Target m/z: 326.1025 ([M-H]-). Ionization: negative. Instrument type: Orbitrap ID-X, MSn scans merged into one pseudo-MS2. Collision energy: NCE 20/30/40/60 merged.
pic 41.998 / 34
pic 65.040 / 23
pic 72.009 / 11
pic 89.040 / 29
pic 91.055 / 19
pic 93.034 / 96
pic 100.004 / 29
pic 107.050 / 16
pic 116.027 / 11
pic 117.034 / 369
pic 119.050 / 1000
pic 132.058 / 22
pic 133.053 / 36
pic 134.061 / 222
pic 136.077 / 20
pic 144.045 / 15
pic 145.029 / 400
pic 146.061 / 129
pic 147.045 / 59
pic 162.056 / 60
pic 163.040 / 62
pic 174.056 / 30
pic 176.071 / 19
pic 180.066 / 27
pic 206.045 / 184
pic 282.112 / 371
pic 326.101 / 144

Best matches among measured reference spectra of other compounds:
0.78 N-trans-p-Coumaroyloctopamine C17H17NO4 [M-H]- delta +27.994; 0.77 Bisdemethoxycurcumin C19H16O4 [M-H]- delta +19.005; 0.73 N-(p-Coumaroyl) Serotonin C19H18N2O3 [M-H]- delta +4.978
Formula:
C18H17NO5
Fragment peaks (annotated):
282.112 C17H16NO3-, 145.029 C9H5O2-, 134.061 C8H8NO-, 119.050 C8H7O-, 117.034 C8H5O-
Q: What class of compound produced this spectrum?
Amino acids, peptides, and analogues
Structure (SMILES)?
C(Cc1ccc(O)cc1)(NC(=O)C=Cc1ccc(O)cc1)C(=O)O
Title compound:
(2S)-3-(4-hydroxyphenyl)-2-[3-(4-hydroxyphenyl)prop-2-enamido]propanoic acid
Documented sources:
Theobroma cacao, Allium atroviolaceum
